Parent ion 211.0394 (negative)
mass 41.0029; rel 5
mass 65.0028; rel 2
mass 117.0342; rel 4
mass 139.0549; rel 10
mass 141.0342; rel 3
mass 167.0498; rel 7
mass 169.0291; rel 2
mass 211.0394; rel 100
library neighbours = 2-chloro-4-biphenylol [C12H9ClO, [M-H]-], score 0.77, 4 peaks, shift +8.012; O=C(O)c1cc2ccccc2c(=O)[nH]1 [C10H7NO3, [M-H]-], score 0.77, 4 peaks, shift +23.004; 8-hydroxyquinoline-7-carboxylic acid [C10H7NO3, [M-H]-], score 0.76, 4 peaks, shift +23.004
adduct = [M-H]-
formula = C13H8O3
fragments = 167.0498 C12H7O-
class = Phenylpropanoids and polyketides > Coumarins and derivatives
np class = Shikimates and Phenylpropanoids > Coumarins
name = urolithin B
smiles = O=c1oc2cc(O)ccc2c2ccccc12
instrument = Orbitrap ID-X
collision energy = NCE 20/60 merged
